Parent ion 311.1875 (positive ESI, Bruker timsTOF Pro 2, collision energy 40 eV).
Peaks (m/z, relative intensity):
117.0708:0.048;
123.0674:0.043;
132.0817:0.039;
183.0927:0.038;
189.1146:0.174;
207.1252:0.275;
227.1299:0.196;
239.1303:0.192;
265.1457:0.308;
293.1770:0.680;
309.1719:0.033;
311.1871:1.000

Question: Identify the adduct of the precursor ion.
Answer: [M+H]+
Question: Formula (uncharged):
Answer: C18H22N4O
Question: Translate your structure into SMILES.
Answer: OCC1CCCN1c1cc(N2CCc3ccccc3C2)ncn1
